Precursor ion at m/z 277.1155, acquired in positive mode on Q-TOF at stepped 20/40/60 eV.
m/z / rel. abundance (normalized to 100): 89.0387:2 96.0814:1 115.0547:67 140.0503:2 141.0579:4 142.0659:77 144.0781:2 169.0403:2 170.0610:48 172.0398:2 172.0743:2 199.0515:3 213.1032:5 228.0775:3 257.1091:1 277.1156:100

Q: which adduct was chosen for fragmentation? [M+H]+
Determine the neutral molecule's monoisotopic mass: 276.1074
Elemental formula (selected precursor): C15H15F2N2O+
Which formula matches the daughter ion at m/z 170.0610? C11H8NO+
Molecular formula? C15H14F2N2O
What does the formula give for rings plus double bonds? 9
Q: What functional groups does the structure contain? amide; benzene ring; pyridine
Proposed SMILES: Cc1nc2ccccc2cc1C(=O)NC1CC(F)(F)C1
What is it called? N-(3,3-difluorocyclobutyl)-2-methylquinoline-3-carboxamide
